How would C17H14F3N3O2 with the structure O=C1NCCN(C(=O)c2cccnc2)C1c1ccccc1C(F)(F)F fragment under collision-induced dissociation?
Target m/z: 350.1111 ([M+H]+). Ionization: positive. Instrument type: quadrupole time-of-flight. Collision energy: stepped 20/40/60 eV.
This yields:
intense, over 30% | 106.0293 / 310.0994 / 350.1120
moderate, 5 to 30% | 78.0343 / 149.0715 / 185.0719 / 205.0779 / 290.0930
faint, up to 5% | 108.0447 / 157.0764 / 158.0607 / 204.0702 / 224.0761 / 262.0981 / 322.1176 / 330.1050
CCS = 173.9
